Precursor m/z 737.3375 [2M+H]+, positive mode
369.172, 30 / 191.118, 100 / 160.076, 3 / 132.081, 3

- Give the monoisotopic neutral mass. 368.1649
- Provide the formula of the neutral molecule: C20H21FN4O2
- MS2 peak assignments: 369.172 C20H22FN4O2+, 191.118 C11H15N2O+
- Give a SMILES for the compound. CNC(=O)Cc1ccc(NC(C)c2nc(-c3ccc(C)c(F)c3)no2)cc1
- MS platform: Bruker timsTOF Pro 2
- CE: 20/40/60 eV combined
- Collision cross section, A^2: 260.2
